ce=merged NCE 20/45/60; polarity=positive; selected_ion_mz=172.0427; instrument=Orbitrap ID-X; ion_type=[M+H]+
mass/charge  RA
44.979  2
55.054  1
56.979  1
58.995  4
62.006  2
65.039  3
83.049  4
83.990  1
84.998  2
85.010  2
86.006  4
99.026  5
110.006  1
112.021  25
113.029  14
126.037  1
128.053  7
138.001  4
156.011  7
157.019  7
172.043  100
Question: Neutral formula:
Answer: C7H9NO2S
Question: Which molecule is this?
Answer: 4-Isopropylthiazole-5-carboxylic acid
Question: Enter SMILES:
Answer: CC(C)c1ncsc1C(=O)O
